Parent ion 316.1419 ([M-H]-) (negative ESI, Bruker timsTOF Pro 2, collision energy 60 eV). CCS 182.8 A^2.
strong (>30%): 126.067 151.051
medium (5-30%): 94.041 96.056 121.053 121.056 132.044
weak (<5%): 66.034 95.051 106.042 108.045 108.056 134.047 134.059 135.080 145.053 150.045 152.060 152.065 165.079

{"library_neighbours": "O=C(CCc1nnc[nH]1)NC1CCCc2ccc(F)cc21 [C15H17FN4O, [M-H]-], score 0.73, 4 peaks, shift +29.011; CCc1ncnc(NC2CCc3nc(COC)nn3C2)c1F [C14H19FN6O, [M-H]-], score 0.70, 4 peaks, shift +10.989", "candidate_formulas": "C15H19N5O3 (+1.2 ppm), C15H27NO2S2 (+2.7 ppm), C13H16FN9 (-6.6 ppm), C10H25F2N5S2 (-8.7 ppm), C15H24FNO3S (+9.7 ppm); 31 CHNOPSFCl formulas within 10 ppm", "formula": "C15H19N5O3", "precursor_ion": "C15H18N5O3-", "fragments": "151.051 C7H7N2O2-; 132.044 C8H6NO-; 126.067 C5H8N3O-; 96.056 C4H6N3-; 94.041 C4H4N3-", "smiles": "n1c(COC)nc2n1CC(Nc1ccc([N+](=O)[O-])c(C)c1)CC2", "name": "2-(methoxymethyl)-N-(3-methyl-4-nitrophenyl)-5H,6H,7H,8H-[1,2,4]triazolo[1,5-a]pyridin-6-amine"}
